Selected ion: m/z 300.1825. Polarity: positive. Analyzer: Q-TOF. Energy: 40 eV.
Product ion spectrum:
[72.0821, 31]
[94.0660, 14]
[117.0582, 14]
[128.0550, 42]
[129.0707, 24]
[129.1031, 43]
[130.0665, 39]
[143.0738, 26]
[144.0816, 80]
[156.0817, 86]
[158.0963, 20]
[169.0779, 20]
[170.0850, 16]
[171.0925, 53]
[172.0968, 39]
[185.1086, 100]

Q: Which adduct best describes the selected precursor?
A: [M+H]+
Q: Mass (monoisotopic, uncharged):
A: 299.1746
Q: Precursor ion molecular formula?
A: C16H22N5O+
Q: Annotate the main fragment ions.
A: 171.0925 C11H11N2+, 170.0850 C11H10N2+, 169.0779 C11H9N2+, 129.1031 C6H13N2O+, 72.0821 C4H10N+
Q: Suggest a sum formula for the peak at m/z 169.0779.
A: C11H9N2+
Q: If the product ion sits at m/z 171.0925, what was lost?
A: C5H11N3O
Q: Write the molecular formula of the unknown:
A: C16H21N5O
Q: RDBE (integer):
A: 9
Q: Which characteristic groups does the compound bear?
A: amide, tertiary amine, benzene ring
Q: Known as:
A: 2-{1-phenyl-1H,4H,5H,6H,7H-[1,2,3]triazolo[4,5-c]pyridin-5-yl}-N-(propan-2-yl)acetamide
Q: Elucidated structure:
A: CC(C)NC(=O)CN1CCc2c(nnn2-c2ccccc2)C1
